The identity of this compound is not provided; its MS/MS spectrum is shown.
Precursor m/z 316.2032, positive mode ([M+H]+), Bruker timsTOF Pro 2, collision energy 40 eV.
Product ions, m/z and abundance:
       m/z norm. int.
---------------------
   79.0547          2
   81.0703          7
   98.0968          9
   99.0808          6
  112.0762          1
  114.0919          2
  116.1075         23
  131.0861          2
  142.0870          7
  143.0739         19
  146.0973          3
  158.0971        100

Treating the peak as [M+H]+ leaves a neutral of 316.2032 - 1.0073 = 315.1959 Da.
The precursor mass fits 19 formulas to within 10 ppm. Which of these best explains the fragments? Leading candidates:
C9H27FN7O2P +3.6 ppm, 80%
C18H25N3O2 +4.0 ppm, 100%
C8H23F2N9O2 +5.2 ppm, 80%
C23H25N -8.8 ppm, 79%
The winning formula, C18H25N3O2, shows a +4.0 ppm deviation and RDBE 8.
Interpretation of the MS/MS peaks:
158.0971 C11H12N+, loss of C7H14N2O2
146.0973 C10H12N+, loss of C8H14N2O2
143.0739 C10H9N+, loss of C8H17N2O2
142.0870 C7H12NO2+, loss of C11H14N2
116.1075 C6H14NO+, loss of C12H12N2O
99.0808 C6H11O+, loss of C12H15N3O
98.0968 C6H12N+, loss of C12H14N2O2
81.0703 C6H9+, loss of C12H17N3O2
Conclusion: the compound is OCC1C(C)CCN1C(=O)NCCc1c[nH]c2cc(C)ccc12, formula C18H25N3O2.
